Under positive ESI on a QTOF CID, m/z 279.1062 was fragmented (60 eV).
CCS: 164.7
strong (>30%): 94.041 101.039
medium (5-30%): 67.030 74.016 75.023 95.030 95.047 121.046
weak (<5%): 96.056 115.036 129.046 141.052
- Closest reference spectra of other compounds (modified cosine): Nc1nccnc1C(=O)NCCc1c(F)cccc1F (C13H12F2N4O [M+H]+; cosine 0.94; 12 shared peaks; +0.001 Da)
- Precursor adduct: [M+H]+
- Formulas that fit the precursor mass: C13H12F2N4O (+3.6 ppm), C9H17F3O6 (+4.3 ppm), C13H20F2S2 (+5.3 ppm), C8H18F3N2O3P (-6.4 ppm); 26 CHNOPSFCl formulas within 10 ppm
- Composition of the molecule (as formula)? C13H12F2N4O
- Suggested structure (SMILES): Nc1nccnc1C(=O)NCCc1cc(F)cc(F)c1
